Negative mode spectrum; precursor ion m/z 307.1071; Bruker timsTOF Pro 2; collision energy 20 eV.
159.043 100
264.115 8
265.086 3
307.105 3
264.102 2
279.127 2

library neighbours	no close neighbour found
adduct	[M-H]-
formula	C16H15F3N2O
smiles	c1c(CC(=O)NC(C)c2ccccn2)cccc1C(F)(F)F
